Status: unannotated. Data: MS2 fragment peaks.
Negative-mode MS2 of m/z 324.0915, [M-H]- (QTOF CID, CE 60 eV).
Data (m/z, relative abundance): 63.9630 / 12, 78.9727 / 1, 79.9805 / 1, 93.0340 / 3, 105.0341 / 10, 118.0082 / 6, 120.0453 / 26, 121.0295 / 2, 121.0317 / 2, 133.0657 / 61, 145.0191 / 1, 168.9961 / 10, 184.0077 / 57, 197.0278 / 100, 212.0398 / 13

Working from [M-H]-: M = 324.0915 + 1.0073 = 325.0988 Da.
There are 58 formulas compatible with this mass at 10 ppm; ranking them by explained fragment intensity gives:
C15H19NO5S +1.2 ppm, 100%
C10H20ClN5O3S +3.8 ppm, 100%
C9H20N5O4PS +4.4 ppm, 100%
C13H21F2NO2S2 +1.8 ppm, 98%
C12H20FNO6S -2.3 ppm, 98%
Parsimony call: C15H19NO5S (+1.2 ppm, RDBE 7) beats C10H20ClN5O3S, which covers the fragments equally but needs more heteroatom kinds.
MS2 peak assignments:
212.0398 C9H10NO3S-, loss of C6H8O2
197.0278 C9H9O3S-, loss of C6H9NO2
184.0077 C7H6NO3S-, loss of C8H12O2
133.0657 C9H9O-, loss of C6H9NO4S
63.9630 O2S-, loss of C15H18NO3
Final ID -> OC(=O)C1(C)CCN(S(=O)(=O)c2ccc3c(c2)CCCO3)C1 | C15H19NO5S
